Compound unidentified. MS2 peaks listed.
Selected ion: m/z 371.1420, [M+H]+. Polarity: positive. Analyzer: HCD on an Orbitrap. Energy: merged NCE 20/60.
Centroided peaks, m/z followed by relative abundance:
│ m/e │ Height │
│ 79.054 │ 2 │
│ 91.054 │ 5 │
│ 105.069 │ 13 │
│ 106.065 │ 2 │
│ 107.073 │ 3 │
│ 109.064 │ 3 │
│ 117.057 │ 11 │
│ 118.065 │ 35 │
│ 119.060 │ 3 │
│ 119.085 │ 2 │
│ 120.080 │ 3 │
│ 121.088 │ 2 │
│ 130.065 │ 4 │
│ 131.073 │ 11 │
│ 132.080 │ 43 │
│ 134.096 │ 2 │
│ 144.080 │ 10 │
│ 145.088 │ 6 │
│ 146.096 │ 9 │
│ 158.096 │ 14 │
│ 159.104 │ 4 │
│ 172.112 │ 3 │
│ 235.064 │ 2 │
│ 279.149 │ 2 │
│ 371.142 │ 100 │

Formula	C20H22N2O3S
Groups	urea, benzene ring
Smiles	Cc1ccc(N2C(=O)N(c3cccc(C)c3C)C3CS(=O)(=O)CC32)cc1
